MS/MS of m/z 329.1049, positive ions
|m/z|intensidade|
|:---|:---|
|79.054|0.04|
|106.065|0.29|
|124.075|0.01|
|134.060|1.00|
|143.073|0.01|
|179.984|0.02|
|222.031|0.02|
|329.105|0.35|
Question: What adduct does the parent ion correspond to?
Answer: [M+H]+
Question: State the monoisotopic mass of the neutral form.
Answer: 328.0979
Question: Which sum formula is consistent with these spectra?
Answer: C18H17ClN2O2
Question: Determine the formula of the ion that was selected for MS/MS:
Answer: C18H18ClN2O2+
Question: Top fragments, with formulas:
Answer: 134.060 C8H8NO+; 106.065 C7H8N+
Question: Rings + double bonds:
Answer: 11
Question: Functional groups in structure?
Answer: amide; ketone; aniline nitrogen; benzene ring; aryl chloride
Question: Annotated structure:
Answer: Cc1cc(N)ccc1C(=O)N1CCCC(=O)c2cc(Cl)ccc21
Question: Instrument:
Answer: Orbitrap ID-X
Question: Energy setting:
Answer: NCE 15/20/60 merged
